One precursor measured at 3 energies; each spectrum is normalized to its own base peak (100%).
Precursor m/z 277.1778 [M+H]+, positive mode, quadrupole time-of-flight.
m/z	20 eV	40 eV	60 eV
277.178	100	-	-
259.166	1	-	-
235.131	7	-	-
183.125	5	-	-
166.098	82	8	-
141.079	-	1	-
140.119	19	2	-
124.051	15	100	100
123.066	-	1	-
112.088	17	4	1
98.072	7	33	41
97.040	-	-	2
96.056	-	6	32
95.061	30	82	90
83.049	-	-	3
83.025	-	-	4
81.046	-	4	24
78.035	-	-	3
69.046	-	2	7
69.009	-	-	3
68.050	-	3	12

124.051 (C5H6N3O+) becomes the base peak at high energy, while 277.178 (C13H21N6O+) holds that role at low energy.
- For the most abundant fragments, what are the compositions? 166.098 C8H12N3O+; 140.119 C7H14N3+; 124.051 C5H6N3O+; 112.088 C5H10N3+; 98.072 C4H8N3+; 96.056 C4H6N3+; 95.061 C5H7N2+; 81.046 C4H5N2+
- Molecular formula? C13H20N6O
- In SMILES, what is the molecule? Cc1cc(NC(=O)NCCc2cn[nH]c2)nn1C(C)C
- Record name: 3-[5-methyl-1-(propan-2-yl)-1H-pyrazol-3-yl]-1-[2-(1H-pyrazol-4-yl)ethyl]urea
